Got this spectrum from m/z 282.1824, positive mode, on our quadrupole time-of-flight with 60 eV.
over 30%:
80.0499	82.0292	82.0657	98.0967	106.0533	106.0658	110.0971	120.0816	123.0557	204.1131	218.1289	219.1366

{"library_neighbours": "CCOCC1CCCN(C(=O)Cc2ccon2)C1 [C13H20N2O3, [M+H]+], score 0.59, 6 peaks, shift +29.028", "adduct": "[M+H]+", "neutral_mass": "281.1739", "candidate_formulas": "C11H24FN3O4 (+0.1 ppm), C14H23N3O3 (+4.2 ppm), C12H20FN7 (-4.6 ppm); 11 CHNOPSFCl formulas within 10 ppm", "formula": "C14H23N3O3", "smiles": "COCc1nc(OC)cc(N2CC(C)C(C)(CO)C2)n1"}
